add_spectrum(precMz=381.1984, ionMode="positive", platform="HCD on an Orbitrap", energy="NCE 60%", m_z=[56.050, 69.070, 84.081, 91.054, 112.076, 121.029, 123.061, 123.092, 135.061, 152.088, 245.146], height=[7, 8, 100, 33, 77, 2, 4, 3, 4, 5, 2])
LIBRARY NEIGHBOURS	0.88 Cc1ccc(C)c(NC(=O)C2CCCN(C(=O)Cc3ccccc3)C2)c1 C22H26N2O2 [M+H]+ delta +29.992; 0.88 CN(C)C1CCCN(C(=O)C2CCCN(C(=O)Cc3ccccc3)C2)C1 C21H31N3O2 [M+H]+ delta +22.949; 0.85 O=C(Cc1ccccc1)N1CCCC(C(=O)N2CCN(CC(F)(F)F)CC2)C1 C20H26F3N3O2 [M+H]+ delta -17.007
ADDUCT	[M+H-H2O]+
FORMULA	C23H27FN2O3
DIAGNOSTIC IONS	91.054 = benzyl/tropylium; 84.081 = tetrahydropyridinium (piperidine type)
SMILES	c1cc(C(C)(O)CNC(=O)C2CCCN(C(=O)Cc3ccccc3)C2)ccc1F
